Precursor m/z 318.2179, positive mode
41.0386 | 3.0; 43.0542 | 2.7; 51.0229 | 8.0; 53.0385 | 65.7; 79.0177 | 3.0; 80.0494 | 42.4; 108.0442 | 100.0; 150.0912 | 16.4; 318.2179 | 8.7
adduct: [M+H]+
formula: C18H27N3O2
name: N-{1-[(6-PROPOXYPYRIDIN-3-YL)METHYL]PYRROLIDIN-3-YL}CYCLOBUTANECARBOXAMIDE
smiles: CCCOc1ccc(CN2CCC(NC(=O)C3CCC3)C2)cn1
instrument: Orbitrap ID-X, MSn scans merged into one pseudo-MS2
collision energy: stepped or merged NCE 20/30/40/60
